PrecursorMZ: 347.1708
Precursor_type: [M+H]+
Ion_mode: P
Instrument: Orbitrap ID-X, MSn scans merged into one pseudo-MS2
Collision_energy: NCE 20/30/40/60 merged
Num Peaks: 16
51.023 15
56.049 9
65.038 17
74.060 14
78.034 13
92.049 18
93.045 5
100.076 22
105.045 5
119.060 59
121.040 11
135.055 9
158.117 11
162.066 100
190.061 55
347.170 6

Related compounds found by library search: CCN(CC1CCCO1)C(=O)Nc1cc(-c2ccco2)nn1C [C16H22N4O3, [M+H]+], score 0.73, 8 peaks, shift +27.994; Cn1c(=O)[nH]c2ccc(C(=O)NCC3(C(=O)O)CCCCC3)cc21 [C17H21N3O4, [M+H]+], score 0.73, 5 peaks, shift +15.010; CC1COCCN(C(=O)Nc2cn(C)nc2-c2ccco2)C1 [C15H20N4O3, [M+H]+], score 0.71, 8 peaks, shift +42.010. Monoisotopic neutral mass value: 346.1641. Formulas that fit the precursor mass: C19H29Cl2F (+1.4 ppm), C17H22N4O4 (-1.7 ppm), C8H21F3N10S (+3.4 ppm), C10H27FN6O2S2 (+4.1 ppm); 28 CHNOPSFCl formulas within 5 ppm. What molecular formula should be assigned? C17H22N4O4. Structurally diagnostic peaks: 100.076 = methylene-morpholinium. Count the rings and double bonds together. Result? 9. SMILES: Cn1nc(-c2ccco2)cc1NC(=O)N1CCOC2(CCCOC2)C1.
